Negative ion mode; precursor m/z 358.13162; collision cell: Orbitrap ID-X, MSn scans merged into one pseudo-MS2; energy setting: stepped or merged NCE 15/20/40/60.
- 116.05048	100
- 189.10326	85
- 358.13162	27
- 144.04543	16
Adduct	[M+Cl]-
Candidate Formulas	C14H21F4N3O (+0.4 ppm), C14H22ClN7 (-0.9 ppm), C11H25N5O4S (-1.6 ppm), C19H21N3O2 (-3.6 ppm), C11H23ClFN7O (-4.5 ppm); 15 CHNOPSFCl formulas within 5 ppm
Formula	C19H21N3O2
Groups	amide, urea, benzene ring
Smiles	CCNC(=O)C1Cc2ccccc2N1C(=O)NCc1ccccc1
